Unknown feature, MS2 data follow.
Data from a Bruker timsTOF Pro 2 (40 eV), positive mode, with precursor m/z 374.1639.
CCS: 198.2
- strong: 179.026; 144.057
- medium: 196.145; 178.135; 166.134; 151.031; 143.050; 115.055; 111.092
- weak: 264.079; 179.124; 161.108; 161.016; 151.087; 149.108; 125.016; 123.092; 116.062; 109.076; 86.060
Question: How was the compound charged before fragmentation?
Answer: [M+H]+
Question: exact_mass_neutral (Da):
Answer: 373.1557
Question: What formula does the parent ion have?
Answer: C20H25ClN3O2+
Question: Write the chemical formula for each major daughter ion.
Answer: 196.145 C10H18N3O+, 179.026 C10H8ClO+, 143.050 C10H7O+
Question: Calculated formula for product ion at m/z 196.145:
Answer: C10H18N3O+
Question: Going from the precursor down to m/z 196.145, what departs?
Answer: C10H7ClO
Question: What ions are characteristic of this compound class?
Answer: 125.016 = chlorobenzyl
Question: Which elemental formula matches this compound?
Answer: C20H24ClN3O2
Question: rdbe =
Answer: 10
Question: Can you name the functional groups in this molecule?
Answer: amide, benzene ring, pyrazole, aryl chloride
Question: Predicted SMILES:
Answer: c1cc(C2CC2C(=O)NC2CCOC2c2c(C)nn(C)c2C)ccc1Cl
